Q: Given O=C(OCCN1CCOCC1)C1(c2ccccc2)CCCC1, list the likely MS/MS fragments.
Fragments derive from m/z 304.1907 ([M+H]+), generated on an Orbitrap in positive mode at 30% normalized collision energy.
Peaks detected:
Peak m/z	int	ion
67.0540	3	C5H7+
73.0283	4	C3H5O2+
91.0541	5	C7H7+
114.0911	60	C6H12NO+
145.1009	100	C11H13+
217.1221	21	C14H17O2+
304.1902	16	C18H26NO3+
